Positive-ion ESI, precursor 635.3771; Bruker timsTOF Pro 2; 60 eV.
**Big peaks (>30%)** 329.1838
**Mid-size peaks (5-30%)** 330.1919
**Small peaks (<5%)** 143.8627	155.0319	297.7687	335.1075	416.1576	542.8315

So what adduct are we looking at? [2M+Na]+. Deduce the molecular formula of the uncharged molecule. C17H26N2O3.
